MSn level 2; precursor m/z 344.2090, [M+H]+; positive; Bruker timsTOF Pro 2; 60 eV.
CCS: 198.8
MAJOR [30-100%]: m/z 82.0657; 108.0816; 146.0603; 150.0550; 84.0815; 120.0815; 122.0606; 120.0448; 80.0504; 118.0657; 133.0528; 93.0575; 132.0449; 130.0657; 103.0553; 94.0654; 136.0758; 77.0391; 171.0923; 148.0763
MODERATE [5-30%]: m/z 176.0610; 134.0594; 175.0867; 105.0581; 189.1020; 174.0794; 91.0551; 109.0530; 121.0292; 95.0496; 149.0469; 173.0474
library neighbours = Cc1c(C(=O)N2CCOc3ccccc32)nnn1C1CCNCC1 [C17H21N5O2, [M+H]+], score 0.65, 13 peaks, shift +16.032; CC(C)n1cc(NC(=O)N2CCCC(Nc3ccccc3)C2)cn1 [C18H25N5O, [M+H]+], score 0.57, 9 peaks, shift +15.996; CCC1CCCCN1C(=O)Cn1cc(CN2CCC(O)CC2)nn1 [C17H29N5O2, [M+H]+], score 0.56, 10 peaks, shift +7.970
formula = C18H25N5O2
precursor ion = C18H26N5O2+
fragments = 150.0550 C8H8NO2+, 146.0603 C9H8NO+, 122.0606 C7H8NO+, 120.0815 C8H10N+, 120.0448 C7H6NO+, 108.0816 C7H10N+, 84.0815 C5H10N+, 82.0657 C5H8N+
diagnostic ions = 84.0815 = tetrahydropyridinium (piperidine type)
smiles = CCCOc1ccccc1NC(=O)c1nnn(C2CCNCC2)c1C
